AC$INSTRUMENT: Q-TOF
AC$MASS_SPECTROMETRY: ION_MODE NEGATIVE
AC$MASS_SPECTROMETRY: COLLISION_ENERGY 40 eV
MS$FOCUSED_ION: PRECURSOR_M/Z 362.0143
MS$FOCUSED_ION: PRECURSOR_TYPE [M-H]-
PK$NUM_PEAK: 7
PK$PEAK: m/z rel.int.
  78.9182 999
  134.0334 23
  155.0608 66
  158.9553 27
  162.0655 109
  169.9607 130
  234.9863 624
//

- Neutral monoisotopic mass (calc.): 363.0219
- Formula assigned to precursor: C15H13BrN3O3-
- What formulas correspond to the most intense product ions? 234.9863 C10H8BrN2-, 162.0655 C8H8N3O-, 155.0608 C10H7N2-, 78.9182 Br-
- What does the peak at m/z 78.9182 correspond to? Br-
- m/z 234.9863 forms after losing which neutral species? C5H5NO3
- Motif-indicating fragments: 78.9182 = bromide
- Formula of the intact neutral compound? C15H14BrN3O3
- RDBE: 10
- Moieties: carboxylic acid; amide; benzene ring; pyrazole; aryl bromide
- Structure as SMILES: O=C(NC1(C(=O)O)CC1)c1cnn(-c2cccc(Br)c2)c1C
